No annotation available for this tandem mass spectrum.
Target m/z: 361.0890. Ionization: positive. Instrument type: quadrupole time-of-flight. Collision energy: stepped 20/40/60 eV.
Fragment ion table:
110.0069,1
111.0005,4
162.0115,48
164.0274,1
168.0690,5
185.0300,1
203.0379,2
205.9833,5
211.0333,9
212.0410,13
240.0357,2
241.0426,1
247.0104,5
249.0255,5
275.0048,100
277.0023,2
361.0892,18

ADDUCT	[M+H]+
FORMULA	C17H17ClN4OS
SMILES	Cc1nn(-c2ccccc2Cl)c2sc(C(=O)N3CCC(N)C3)cc12
